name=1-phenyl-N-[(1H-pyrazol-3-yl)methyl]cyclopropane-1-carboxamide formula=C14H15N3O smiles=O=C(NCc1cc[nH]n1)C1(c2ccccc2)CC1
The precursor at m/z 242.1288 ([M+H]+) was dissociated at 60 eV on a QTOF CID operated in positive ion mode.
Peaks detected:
mz[65.039]=3
mz[81.045]=3
mz[89.039]=4
mz[91.055]=89
mz[115.055]=100
mz[117.070]=16
